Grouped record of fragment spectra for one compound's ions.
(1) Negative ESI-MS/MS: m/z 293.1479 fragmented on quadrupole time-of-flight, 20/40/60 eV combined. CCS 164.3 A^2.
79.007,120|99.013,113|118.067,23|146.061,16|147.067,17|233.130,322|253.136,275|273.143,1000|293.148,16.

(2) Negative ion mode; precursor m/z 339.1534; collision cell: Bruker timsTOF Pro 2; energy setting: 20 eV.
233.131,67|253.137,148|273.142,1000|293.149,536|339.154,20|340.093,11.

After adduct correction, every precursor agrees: 294.1552 from 293.1479 as [M-H]-; 294.1552 from 339.1534 as [M+HCOO]-.
Give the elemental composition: C13H21F3N2O2
Main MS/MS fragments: from the [M+HCOO]- precursor, 293.149 C13H20F3N2O2-; 273.142 C13H19F2N2O2-
Proposed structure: O=C(CCC(F)(F)F)NC1CCCC1N1CCC(O)C1
